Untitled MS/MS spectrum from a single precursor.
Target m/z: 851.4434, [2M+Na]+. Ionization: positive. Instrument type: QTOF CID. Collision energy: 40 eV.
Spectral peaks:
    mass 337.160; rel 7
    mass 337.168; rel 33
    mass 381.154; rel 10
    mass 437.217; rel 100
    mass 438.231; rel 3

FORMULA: C22H30N4O4
SMILES: Cc1cc(=O)c(-c2noc(C3CCN(C(=O)OC(C)(C)C)C(C)C3)n2)c2n1CCC2
